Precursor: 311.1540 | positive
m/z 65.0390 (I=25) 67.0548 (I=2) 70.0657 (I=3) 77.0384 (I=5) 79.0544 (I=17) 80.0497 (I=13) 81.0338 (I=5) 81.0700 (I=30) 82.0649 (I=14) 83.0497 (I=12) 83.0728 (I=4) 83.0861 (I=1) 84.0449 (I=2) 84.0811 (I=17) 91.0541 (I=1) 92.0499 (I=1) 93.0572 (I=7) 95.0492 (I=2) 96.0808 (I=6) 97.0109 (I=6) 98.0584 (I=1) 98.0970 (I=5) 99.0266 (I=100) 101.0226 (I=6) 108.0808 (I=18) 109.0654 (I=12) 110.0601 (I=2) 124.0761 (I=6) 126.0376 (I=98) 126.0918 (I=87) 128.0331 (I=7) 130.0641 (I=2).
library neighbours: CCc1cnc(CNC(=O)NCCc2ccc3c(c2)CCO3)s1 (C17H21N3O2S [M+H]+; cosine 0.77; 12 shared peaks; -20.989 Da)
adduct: [M+H]+
candidate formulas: C22H18N2 (-0.9 ppm), C14H22N4O2S (+1.2 ppm), C16H23ClN2O2 (+6.2 ppm), C10H18N10S (+9.9 ppm), C14H27FO2S2 (+9.9 ppm); 30 CHNOPSFCl formulas within 10 ppm
formula: C14H22N4O2S
smiles: CCc1cnc(CNC(=O)N2CCCC(CC(N)=O)C2)s1
name: 3-(carbamoylmethyl)-N-[(5-ethyl-1,3-thiazol-2-yl)methyl]piperidine-1-carboxamide
instrument: Bruker timsTOF Pro 2
collision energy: 60 eV
ccs: 172.4
